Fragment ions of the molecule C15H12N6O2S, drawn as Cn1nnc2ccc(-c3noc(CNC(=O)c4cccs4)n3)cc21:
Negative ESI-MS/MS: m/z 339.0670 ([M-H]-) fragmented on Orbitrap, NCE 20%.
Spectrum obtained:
41.998:752 97.004:533 126.001:285 138.001:230 153.996:81 181.007:999 339.066:116
